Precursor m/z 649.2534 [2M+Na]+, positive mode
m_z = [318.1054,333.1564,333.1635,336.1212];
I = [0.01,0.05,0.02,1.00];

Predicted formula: C18H19NO4
Major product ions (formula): 336.1212 C18H19NNaO4+
Instrument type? Bruker timsTOF Pro 2
Energy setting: 60 eV
Collision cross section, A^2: 251.7
